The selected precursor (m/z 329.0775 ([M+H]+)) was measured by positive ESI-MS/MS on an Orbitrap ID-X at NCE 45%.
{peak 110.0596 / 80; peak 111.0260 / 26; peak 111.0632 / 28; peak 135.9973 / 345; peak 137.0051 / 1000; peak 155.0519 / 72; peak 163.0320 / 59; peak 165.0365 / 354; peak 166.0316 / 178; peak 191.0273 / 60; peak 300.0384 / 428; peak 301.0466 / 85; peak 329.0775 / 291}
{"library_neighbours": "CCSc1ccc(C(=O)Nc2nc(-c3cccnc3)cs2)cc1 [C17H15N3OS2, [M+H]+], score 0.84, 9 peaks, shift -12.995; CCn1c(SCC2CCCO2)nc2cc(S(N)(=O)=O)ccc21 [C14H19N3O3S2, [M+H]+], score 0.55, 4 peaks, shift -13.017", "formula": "C17H16N2OS2", "fragments": "300.0384 C15H12N2OS2+, 166.0316 C8H8NOS+, 165.0365 C9H9OS+, 137.0051 C7H5OS+, 135.9973 C7H4OS+", "rdbe": "11", "smiles": "CCSc1cccc(C(=O)Nc2ccc3nc(C)sc3c2)c1"}
